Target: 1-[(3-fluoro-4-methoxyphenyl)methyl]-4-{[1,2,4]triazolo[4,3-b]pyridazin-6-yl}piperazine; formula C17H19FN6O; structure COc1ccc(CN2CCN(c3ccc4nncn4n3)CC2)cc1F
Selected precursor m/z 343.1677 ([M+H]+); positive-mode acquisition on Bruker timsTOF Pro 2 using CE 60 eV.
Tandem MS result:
mz,intensity,formula
77.040,20,
91.055,4,
96.038,13,C6H5F+
105.035,17,C7H5O+
109.046,7,C7H6F+
124.033,7,
139.056,100,C8H8FO+
